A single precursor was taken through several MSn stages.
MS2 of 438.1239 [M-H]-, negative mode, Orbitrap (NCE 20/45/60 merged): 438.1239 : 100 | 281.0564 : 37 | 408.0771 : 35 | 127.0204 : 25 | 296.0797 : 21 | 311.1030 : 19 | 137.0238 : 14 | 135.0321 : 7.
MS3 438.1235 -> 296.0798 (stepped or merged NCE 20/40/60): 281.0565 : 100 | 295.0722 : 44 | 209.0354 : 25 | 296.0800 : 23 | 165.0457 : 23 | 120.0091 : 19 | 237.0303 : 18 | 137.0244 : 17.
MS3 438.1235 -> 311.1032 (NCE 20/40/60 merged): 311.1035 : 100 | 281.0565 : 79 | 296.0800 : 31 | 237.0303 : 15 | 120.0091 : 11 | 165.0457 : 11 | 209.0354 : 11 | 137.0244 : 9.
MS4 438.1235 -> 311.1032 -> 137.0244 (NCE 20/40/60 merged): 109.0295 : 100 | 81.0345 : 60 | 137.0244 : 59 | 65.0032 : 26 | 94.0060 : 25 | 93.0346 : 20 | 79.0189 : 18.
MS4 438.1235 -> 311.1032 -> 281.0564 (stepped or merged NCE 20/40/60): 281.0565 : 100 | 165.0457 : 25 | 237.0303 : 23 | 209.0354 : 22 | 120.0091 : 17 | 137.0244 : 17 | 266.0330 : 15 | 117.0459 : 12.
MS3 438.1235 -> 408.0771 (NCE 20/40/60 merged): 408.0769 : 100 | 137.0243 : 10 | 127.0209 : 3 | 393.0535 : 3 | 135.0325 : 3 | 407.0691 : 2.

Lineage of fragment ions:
C21H20N5O4S- -(C2H6)-> C19H14N5O4S-
Determine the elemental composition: C21H21N5O4S
Annotated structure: CCc1nnc2sc(-c3ccc(NC(=O)c4cc(OC)c(OC)c(OC)c4)cc3)nn12
